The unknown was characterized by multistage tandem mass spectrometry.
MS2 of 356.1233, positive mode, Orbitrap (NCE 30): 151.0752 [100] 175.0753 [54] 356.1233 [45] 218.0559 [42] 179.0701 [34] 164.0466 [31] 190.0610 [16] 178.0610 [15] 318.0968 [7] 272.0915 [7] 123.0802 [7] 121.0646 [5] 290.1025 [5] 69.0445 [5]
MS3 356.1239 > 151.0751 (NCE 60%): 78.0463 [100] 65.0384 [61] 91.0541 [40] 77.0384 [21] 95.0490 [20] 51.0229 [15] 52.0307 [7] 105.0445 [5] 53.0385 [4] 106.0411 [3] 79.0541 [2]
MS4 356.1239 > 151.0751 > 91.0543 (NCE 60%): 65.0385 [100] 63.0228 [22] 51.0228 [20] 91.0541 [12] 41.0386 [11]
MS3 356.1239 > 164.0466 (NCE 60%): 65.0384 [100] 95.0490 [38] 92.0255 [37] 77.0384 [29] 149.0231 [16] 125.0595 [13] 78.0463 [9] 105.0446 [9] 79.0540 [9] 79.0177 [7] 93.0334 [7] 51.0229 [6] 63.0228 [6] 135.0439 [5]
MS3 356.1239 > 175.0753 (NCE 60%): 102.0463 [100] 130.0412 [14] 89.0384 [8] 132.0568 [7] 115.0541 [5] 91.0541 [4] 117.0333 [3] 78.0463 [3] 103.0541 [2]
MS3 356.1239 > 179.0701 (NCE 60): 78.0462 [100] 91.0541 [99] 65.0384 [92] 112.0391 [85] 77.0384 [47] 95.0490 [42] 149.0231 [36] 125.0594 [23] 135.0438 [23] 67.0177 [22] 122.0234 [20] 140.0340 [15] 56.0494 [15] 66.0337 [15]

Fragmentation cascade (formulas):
C18H18N3O5+ -(C9H7N3O3)-> C9H11O2+ -(C2H4O2)-> C7H7+
C18H18N3O5+ -(C9H10N3O2)-> C9H8O3+
C18H18N3O5+ -(C8H7N3O2)-> C10H11O3+
Determine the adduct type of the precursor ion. [M+H]+
Chemical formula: C18H17N3O5
Propose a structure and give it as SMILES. COc1ccc(OC)c(C(=O)Cn2cccc(-c3nc(C)no3)c2=O)c1
